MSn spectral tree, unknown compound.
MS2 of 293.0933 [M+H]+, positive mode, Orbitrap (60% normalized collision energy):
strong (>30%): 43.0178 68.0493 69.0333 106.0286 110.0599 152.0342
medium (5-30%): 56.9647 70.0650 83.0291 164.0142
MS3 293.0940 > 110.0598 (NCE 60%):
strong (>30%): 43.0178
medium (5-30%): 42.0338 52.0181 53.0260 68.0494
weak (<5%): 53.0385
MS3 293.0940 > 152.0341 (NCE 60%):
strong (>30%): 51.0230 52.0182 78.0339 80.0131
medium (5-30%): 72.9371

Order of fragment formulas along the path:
C14H14FN2O4+ -(C8H6FNO3)-> C6H8NO+
What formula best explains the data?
C14H13FN2O4
2D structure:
Cc1noc(C)c1CC(=O)Nc1ccc(F)c(C(=O)O)c1
